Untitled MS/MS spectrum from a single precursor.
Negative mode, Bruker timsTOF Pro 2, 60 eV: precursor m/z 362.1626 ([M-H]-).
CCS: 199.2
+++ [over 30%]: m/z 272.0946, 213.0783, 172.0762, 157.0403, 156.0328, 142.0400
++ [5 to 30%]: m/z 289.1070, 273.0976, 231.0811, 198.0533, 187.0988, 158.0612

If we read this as [M-H]-, the neutral should be 362.1626 + 1.0073 = 363.1699 Da.
Candidates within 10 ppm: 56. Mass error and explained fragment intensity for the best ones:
C20H21N5O2 +1.0 ppm, 94%
C17H22FN5O3 -2.2 ppm, 88%
C15H22ClN9 +3.3 ppm, 87%
C13H26FN7S2 +6.5 ppm, 78%
On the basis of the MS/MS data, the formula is C20H21N5O2 (+1.0 ppm; 13 rings and double bonds).
Assigned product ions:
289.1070 C17H13N4O-, loss of C3H7NO
272.0946 C16H10N5-, loss of C4H10O2
213.0783 C11H9N4O-, loss of C9H11NO
157.0403 C9H5N2O-, loss of C11H15N3O
142.0400 C8H4N3-, loss of C12H16N2O2
So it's CCc1n[nH]c(-c2ccccc2NC(=O)c2ccc(CNC(C)=O)cc2)n1, which fits C20H21N5O2.
